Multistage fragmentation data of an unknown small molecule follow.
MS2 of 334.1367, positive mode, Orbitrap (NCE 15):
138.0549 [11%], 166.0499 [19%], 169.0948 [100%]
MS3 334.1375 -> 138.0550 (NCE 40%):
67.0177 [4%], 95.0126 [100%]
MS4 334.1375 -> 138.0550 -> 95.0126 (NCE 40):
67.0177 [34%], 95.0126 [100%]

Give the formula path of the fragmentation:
C14H19F3N3O3+ -(C7H11F3N2O)-> C7H8NO2+ -(C2H5N)-> C5H3O2+
Adduct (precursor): [M+H]+
Anyone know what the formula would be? C14H18F3N3O3
Write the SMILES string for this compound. CC(NC(=O)c1ccoc1)C(=O)N1CCN(CC(F)(F)F)CC1
